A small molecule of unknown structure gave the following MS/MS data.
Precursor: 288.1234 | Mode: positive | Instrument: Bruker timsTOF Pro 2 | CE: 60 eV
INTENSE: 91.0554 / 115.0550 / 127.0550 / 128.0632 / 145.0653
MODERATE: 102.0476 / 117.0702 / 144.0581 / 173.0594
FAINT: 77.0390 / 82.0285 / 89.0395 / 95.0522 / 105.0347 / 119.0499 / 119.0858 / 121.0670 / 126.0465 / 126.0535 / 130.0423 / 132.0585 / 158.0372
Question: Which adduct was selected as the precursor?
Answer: [M+H]+
Question: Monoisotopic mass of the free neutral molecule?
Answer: 287.1158
Question: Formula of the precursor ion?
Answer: C16H18NO4+
Question: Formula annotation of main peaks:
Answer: 145.0653 C10H9O+; 144.0581 C10H8O+; 128.0632 C10H8+; 127.0550 C10H7+; 117.0702 C9H9+; 115.0550 C9H7+; 102.0476 C8H6+; 91.0554 C7H7+
Question: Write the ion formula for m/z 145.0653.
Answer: C10H9O+
Question: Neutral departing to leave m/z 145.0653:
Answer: C6H9NO3
Question: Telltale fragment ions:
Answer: 91.0554 = benzyl/tropylium
Question: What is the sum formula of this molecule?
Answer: C16H17NO4
Question: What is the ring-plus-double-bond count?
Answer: 9
Question: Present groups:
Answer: carboxylic acid; amide; benzene ring; pyrrolidine
Question: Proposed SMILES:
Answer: Cc1ccc2c(c1)C=C(C(=O)N1CCC(C(=O)O)C1)CO2
